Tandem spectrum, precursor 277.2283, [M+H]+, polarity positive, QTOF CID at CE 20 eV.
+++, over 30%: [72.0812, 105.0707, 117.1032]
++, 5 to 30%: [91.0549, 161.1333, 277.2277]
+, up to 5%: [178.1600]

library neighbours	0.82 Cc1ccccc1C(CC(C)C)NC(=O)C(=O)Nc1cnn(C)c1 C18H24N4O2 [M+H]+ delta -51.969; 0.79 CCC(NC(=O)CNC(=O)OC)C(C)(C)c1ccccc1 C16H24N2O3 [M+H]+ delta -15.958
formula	C17H28N2O
fragments	117.1032 C5H13N2O+, 105.0707 C8H9+, 72.0812 C4H10N+
smiles	CCC(NC)C(=O)NC(CC(C)(C)C)c1ccccc1
